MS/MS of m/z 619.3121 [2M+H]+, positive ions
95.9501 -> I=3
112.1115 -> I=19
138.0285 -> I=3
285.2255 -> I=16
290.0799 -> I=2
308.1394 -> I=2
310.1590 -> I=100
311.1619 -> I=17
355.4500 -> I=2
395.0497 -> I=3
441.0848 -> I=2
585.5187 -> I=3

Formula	C15H23N3O2S
Smiles	CCN1CCCC(NC(=O)c2ccc(CNC(C)=O)s2)C1
Instrument	Bruker timsTOF Pro 2
Collision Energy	stepped 20/40/60 eV
Ccs	249.0
